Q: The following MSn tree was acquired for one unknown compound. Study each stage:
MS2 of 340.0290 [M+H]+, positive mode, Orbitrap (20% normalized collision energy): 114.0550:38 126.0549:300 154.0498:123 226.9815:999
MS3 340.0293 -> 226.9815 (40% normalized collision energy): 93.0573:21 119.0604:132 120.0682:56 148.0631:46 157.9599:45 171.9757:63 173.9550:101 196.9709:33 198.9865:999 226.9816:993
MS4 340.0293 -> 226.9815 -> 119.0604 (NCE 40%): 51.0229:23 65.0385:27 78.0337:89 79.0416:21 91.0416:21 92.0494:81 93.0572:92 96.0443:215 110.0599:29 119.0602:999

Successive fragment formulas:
C13H15BrN3O3+ -(C5H7NO2)-> C8H8BrN2O+ -(CHBrO)-> C7H7N2+
Assigned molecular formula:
C13H14BrN3O3
Translate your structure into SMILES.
Cc1cc(COCC(=O)N(C)c2ccc(Br)cn2)no1
